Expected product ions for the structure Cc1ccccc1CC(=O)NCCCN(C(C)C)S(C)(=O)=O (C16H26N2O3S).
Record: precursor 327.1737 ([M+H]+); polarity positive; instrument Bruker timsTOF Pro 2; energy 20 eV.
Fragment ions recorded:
strong (>30%): 153.0700 190.1235 195.1170 285.1274 327.1745
medium (5-30%): 105.0702 155.0667 287.1245
weak (<5%): 136.0436 178.0904 197.1153
